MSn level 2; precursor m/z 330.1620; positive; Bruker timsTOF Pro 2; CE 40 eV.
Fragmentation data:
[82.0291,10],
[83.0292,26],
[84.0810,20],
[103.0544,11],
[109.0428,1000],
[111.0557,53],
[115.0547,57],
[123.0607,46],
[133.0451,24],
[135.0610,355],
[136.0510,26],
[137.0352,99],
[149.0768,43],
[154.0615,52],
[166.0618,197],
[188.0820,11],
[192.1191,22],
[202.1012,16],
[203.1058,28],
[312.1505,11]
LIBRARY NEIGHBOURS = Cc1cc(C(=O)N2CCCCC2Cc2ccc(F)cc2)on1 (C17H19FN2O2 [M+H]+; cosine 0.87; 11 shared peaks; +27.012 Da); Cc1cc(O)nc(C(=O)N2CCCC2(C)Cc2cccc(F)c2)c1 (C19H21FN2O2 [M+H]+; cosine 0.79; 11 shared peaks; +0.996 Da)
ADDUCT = [M+H]+
CANDIDATE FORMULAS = C18H20FN3O2 (+2.3 ppm), C11H28N3O4PS (+2.8 ppm), C13H18F3N7 (-8.7 ppm); 43 CHNOPSFCl formulas within 10 ppm
FORMULA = C18H20FN3O2
FRAGMENTS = 166.0618 C7H8N3O2+, 137.0352 C6H5N2O2+, 135.0610 C9H8F+
GROUPS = amide; methoxy; benzene ring; piperidine; pyrimidine; aryl fluoride
SMILES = C(=O)(c1ccnc(OC)n1)N1CCCCC1Cc1ccccc1F
NAME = 4-{2-[(2-fluorophenyl)methyl]piperidine-1-carbonyl}-2-methoxypyrimidine
